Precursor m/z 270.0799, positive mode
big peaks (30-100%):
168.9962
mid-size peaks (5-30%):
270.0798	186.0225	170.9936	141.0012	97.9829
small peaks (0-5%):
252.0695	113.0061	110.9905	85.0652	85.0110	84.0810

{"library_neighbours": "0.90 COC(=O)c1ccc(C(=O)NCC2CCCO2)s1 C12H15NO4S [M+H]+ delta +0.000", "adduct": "[M+H]+", "neutral_mass": "269.0722", "candidate_formulas": "C12H15NO4S (+1.7 ppm), C15H12ClN3 (+2.4 ppm), C9H13F2NO6 (+5.7 ppm), C11H18Cl2FNO (-8.6 ppm); 23 CHNOPSFCl formulas within 10 ppm", "formula": "C12H15NO4S", "fragments": "186.0225 C7H8NO3S+; 168.9962 C7H5O3S+; 141.0012 C6H5O2S+; 110.9905 C5H3OS+; 97.9829 C4H2OS+; 84.0810 C5H10N+", "smiles": "COC(=O)c1ccc(C(=O)NC2CCOC2C)s1", "instrument": "Bruker timsTOF Pro 2", "collision_energy": "20/40/60 eV combined", "ccs": "158.3"}
